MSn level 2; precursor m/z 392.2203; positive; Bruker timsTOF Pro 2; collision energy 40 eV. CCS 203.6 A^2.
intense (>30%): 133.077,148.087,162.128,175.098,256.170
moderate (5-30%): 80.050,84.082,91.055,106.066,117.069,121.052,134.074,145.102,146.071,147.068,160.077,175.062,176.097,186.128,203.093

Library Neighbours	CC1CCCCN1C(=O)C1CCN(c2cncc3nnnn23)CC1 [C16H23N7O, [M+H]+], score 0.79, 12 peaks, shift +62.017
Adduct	[M+H]+
Candidate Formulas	C20H30ClN5O (-2.2 ppm), C21H25N7O (+2.5 ppm), C12H32Cl2FN9 (-2.9 ppm), C17H30FN3O6 (+3.0 ppm), C13H32ClF2N7S (+8.6 ppm); 56 CHNOPSFCl formulas within 10 ppm
Formula	C21H25N7O
Precursor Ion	C21H26N7O+
Fragments	256.170 C17H22NO+, 162.128 C11H16N+, 145.102 C11H13+, 133.077 C8H9N2+, 117.069 C9H9+, 106.066 C7H8N+, 91.055 C7H7+, 80.050 C5H6N+
Diagnostic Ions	91.055 = benzyl/tropylium, 84.082 = tetrahydropyridinium (piperidine type)
Smiles	O=C(C1CCN(c2cncc3nnnn23)CC1)N1CCC(c2ccccc2)CC1
